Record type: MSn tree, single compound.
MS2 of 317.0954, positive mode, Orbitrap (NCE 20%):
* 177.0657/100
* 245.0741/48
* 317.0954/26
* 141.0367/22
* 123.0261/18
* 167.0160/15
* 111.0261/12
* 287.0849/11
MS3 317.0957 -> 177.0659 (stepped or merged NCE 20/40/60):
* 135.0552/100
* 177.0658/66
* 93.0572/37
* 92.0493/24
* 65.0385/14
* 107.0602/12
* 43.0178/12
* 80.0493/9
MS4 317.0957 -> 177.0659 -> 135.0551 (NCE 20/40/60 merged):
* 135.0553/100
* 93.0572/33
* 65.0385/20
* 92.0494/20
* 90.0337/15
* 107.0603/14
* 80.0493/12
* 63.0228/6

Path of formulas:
C16H17N2O3S+ -(C7H8OS)-> C9H9N2O2+ -(C2H2O)-> C7H7N2O+
Precursor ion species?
[M+H]+
Formula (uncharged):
C16H16N2O3S
Connectivity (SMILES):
CC(=O)Nc1cccc(NC(=O)c2cc3c(s2)CCOC3)c1
What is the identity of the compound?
N-(3-acetamidophenyl)-4H,6H,7H-thieno[3,2-c]pyran-2-carboxamide
